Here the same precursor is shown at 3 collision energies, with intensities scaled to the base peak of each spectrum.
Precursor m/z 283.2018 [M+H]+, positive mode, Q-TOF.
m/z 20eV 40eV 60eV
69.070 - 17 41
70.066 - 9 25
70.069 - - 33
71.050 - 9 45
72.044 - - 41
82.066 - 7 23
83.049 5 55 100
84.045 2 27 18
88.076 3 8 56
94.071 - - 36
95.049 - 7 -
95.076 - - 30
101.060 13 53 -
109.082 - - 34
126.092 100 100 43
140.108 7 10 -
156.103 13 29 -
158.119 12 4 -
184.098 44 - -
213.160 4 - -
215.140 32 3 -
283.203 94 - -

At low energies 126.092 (C7H12NO+) dominates the spectrum; 83.049 (C5H7O+) does so at high energies.
Question: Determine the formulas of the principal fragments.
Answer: 215.140 C10H19N2O3+, 184.098 C9H14NO3+, 158.119 C8H16NO2+, 156.103 C8H14NO2+, 140.108 C8H14NO+, 126.092 C7H12NO+, 101.060 C5H9O2+, 88.076 C4H10NO+
Question: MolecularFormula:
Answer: C15H26N2O3
Question: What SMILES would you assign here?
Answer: CC1CN(C(=O)N(C)C2CCCC2)CC2(CCOC2)O1
